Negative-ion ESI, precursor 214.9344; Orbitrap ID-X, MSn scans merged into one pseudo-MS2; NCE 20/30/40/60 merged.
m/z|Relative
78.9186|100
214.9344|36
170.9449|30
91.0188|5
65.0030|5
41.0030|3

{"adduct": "[M-H]-", "formula": "C7H5BrO3", "fragments": "170.9449 C6H4BrO-, 91.0188 C6H3O-, 78.9186 Br-", "neutral_losses": "CO2 (carbon dioxide) to 170.9449", "class": "Benzene and substituted derivatives / Benzoic acids and derivatives", "name": "4-Bromo-3-hydroxybenzoic acid", "smiles": "O=C(O)c1ccc(Br)c(O)c1"}
